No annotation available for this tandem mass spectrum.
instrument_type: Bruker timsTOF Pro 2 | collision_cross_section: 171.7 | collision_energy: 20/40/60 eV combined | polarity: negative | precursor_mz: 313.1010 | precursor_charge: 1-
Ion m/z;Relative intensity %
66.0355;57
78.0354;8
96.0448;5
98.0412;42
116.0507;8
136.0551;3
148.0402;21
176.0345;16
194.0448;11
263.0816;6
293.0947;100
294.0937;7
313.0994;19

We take [M-H]-, so the intact neutral weighs 313.1010 + 1.0073 = 314.1083 Da.
Elemental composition C14H16F2N2O4 (+1.5 ppm, RDBE 7), picked from 53 formulas within 10 ppm.
So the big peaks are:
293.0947 C14H14FN2O4-, loss of hydrogen fluoride (FH)
263.0816 C13H12FN2O3-, loss of CH3FO
176.0345 C9H6NO3-, loss of C5H9F2NO
148.0402 C8H6NO2-, loss of C6H9F2NO2
116.0507 C8H6N-, loss of C6H9F2NO4
98.0412 C5H5FN-, loss of C9H10FNO4
96.0448 C5H6NO-, loss of C9H9F2NO3
66.0355 C4H4N-, loss of C10H11F2NO4
The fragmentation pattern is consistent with O=C(NCc1ccc2c(c1)OCO2)N1CC(F)(F)CC1CO, formula C14H16F2N2O4.
